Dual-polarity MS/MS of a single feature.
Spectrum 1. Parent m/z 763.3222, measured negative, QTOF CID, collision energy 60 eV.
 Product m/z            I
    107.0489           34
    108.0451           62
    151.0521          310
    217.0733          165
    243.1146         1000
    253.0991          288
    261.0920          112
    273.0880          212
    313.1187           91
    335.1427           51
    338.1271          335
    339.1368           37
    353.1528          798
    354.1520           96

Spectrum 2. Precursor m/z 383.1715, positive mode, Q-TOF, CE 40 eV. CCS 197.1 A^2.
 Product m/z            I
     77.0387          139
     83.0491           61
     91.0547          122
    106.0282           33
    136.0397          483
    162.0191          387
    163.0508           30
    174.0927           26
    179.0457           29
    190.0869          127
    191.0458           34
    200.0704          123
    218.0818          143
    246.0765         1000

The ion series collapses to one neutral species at 382.1647 from 763.3222 as [2M-H]-; 382.1642 from 383.1715 as [M+H]+.
{"formula": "C20H22N4O4", "fragments": "from the [M+H]+ precursor, 246.0765 C13H12NO4+; 218.0818 C12H12NO3+; 162.0191 C8H4NO3+; 136.0397 C7H6NO2+; 77.0387 C6H5+", "smiles": "c1(C(=O)NCCC2(CCC#C)N=N2)ccc(N2C(=O)CC(C)(C)C2=O)cc1O", "name": "N-{2-[3-(but-3-yn-1-yl)-3H-diazirin-3-yl]ethyl}-4-(3,3-dimethyl-2,5-dioxopyrrolidin-1-yl)-2-hydroxybenzamide"}
